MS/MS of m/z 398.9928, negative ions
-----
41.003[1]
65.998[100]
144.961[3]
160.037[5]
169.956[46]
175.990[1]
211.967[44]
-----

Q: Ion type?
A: [M-H]-
Q: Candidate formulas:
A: C16H10ClFO9 (+0.8 ppm), C17H9Cl2F3N2O2 (+1.9 ppm), C11H9N6O7PS (+2.4 ppm), C11H14Cl2N4O6S (-2.6 ppm); 127 CHNOPSFCl formulas within 5 ppm
Q: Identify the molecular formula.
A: C17H9Cl2F3N2O2
Q: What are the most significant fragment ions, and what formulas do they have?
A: 211.967 C9H4Cl2NO-, 160.037 C7H5F3N-, 65.998 C3NO-
Q: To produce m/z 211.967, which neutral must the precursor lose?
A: C8H4F3NO
Q: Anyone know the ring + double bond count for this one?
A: 12
Q: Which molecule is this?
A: TPC2-A1-N
Q: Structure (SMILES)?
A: c1(Cl)cc(Cl)cc(C(O)=C(C#N)C(=O)Nc2ccc(C(F)(F)F)cc2)c1
Q: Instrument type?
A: Orbitrap ID-X
Q: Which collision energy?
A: NCE 60%
